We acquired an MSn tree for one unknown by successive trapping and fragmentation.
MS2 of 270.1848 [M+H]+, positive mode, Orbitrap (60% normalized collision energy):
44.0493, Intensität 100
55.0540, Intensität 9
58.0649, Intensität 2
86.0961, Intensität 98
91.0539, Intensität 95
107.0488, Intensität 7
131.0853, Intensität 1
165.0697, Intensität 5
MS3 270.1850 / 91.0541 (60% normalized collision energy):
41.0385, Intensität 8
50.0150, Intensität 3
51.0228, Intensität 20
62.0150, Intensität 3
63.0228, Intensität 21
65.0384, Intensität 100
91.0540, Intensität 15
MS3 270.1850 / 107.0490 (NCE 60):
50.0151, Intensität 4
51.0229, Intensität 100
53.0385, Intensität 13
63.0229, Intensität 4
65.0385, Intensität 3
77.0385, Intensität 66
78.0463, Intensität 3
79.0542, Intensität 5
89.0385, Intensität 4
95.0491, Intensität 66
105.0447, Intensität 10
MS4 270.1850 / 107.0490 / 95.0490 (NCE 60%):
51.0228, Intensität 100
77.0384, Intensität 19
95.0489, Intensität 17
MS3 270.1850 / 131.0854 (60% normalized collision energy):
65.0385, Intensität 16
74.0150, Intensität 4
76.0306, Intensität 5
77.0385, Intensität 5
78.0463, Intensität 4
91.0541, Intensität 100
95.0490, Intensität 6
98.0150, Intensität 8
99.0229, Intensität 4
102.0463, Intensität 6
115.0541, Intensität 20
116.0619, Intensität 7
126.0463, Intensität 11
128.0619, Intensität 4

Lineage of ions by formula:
C18H24NO+, minus C11H17NO gives C7H7+
C18H24NO+, minus C11H17N gives C7H7O+, minus C gives C6H7O+
C18H24NO+, minus C8H13NO gives C10H11+
{"formula": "C18H23NO", "smiles": "CNCCCCOc1ccccc1Cc1ccccc1", "name": "Bifemelane"}
